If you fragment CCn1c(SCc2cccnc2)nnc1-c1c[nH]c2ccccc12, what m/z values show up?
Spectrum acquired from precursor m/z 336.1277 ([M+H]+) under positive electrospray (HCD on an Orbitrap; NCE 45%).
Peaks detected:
m/z          intensità
92.049       24
93.057       5
124.022      28
143.060      4
158.071      4
184.074      4
185.082      27
213.113      47
216.047      55
229.054      8
243.070      100
244.078      19
